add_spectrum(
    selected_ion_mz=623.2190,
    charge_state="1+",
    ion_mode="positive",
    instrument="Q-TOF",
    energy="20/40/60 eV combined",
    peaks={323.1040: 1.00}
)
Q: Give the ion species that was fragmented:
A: [2M+Na]+
Q: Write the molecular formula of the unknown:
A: C14H13FN6O
Q: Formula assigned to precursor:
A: C28H26F2N12NaO2+
